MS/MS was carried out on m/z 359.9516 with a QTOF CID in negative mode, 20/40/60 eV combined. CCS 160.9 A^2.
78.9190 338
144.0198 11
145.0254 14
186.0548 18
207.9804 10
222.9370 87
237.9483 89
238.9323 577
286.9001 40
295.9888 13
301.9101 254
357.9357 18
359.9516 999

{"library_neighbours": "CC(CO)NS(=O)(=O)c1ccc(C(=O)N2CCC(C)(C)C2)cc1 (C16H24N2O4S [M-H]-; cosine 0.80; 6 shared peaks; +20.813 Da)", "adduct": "[M-H]-", "formula": "C10H11BrF3NO3S", "fragments": "301.9101 C7H4BrF3NO2S-; 222.9370 C7H3BrF3-; 78.9190 Br-", "smiles": "CC(CO)NS(=O)(=O)c1ccc(Br)c(C(F)(F)F)c1", "name": "4-bromo-N-(1-hydroxypropan-2-yl)-3-(trifluoromethyl)benzene-1-sulfonamide"}
